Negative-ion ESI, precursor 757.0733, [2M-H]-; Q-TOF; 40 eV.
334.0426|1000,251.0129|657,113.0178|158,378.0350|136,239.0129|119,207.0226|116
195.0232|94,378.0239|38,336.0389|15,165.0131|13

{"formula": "C16H14ClN3O4S", "fragments": "195.0232 C8H7N2O2S-; 113.0178 C4H5N2S-", "smiles": "O=C(O)c1csc(CNC(=O)C2CC(=O)N(c3ccccc3Cl)C2)n1"}
